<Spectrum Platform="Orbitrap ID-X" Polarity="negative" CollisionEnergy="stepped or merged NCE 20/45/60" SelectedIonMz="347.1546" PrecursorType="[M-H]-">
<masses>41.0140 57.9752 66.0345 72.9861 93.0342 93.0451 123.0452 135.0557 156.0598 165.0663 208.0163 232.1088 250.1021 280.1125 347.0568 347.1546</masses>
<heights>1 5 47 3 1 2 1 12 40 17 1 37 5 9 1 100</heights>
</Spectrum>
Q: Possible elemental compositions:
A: C17H24N4O2S (-0.3 ppm), C25H20N2 (-2.2 ppm), C10H21FN10OS (+4.1 ppm), C18H25N2O3P (+4.6 ppm); 26 CHNOPSFCl formulas within 5 ppm
Q: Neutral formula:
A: C17H24N4O2S
Q: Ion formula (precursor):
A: C17H23N4O2S-
Q: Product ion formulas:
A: 280.1125 C13H18N3O2S-, 250.1021 C12H16N3OS-, 156.0598 C6H10N3S-, 135.0557 C7H7N2O-, 66.0345 C4H4N-
Q: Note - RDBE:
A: 8
Q: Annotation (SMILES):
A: C(=O)(CC1(n2cccc2)CCOCC1)Nc1nnc(CC(C)C)s1
Q: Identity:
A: EiM08-38804
